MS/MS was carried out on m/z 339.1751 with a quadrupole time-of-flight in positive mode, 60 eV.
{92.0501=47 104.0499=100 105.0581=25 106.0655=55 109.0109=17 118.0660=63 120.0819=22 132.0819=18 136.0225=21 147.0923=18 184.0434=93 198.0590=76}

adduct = [M+H]+
candidate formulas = C14H27FN2O4S (+0.8 ppm), C17H26N2O3S (+4.2 ppm), C19H24F2O3 (-4.5 ppm); 41 CHNOPSFCl formulas within 10 ppm
formula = C17H26N2O3S
smiles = c1cccc(N2CCCN(C(=O)C(C)(C)C)CC2)c1S(C)(=O)=O
